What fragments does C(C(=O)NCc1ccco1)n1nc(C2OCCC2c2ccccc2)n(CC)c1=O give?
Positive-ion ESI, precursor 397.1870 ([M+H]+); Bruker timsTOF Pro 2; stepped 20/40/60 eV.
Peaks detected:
mass_to_charge=397.1872 int=16, mass_to_charge=300.1353 int=4, mass_to_charge=272.1395 int=10, mass_to_charge=147.0811 int=8, mass_to_charge=91.0548 int=3, mass_to_charge=81.0337 int=100
